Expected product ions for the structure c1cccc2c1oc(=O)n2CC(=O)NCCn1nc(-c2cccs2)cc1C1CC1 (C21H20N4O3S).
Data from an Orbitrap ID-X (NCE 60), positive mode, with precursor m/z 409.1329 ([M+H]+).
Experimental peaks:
strong (>30%): 148.0389 [C8H6NO2+]
medium (5-30%): 95.0488 191.0635 [C10H11N2S+] 219.0764 [C11H11N2O3+]
weak (<5%): 104.0491 [C7H6N+] 105.0443 [C6H5N2+] 163.0321 [C8H7N2S+]
